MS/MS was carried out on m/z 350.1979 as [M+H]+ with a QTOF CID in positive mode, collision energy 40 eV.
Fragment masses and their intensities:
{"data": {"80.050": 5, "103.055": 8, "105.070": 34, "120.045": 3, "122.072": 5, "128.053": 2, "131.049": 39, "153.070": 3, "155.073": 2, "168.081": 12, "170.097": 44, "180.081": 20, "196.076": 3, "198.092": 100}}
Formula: C20H23N5O
Groups: amide; benzene ring
Smiles: CN(Cc1nnc2n1CCC2)C(=O)c1cccn1CCc1ccccc1
